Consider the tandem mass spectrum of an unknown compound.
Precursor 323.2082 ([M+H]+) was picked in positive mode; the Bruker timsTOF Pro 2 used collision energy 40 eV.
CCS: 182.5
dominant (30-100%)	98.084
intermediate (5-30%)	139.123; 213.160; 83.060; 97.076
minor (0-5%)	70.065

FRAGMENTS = 213.160 C11H21N2O2+, 139.123 C8H15N2+, 98.084 C5H10N2+, 97.076 C5H9N2+, 83.060 C4H7N2+
FORMULA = C16H26N4O3
RDBE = 6
GROUPS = ester, tertiary amine, piperazine
SMILES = CCOC(=O)C(CC)N1CCN(Cc2noc(C3CC3)n2)CC1
